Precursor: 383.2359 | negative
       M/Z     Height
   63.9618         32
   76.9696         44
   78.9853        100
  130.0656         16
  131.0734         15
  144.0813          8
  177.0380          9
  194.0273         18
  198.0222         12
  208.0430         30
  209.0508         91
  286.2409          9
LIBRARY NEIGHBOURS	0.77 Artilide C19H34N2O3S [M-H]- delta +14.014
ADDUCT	[M-H]-
NEUTRAL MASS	384.2447
CANDIDATE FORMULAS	C21H37O4P (+0.6 ppm), C23H32F4 (-2.2 ppm), C18H38F2N2S2 (-3.3 ppm), C20H36N2O3S (-3.9 ppm), C23H32N2O3 (+4.9 ppm); 23 CHNOPSFCl formulas within 5 ppm
FORMULA	C20H36N2O3S
CLASS	Phenylbutylamines
SMILES	CCCCCCCN(CC)CCCC(O)c1ccc(NS(C)(=O)=O)cc1
NAME	Ibutilide
INSTRUMENT	Orbitrap ID-X
COLLISION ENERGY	NCE 60%
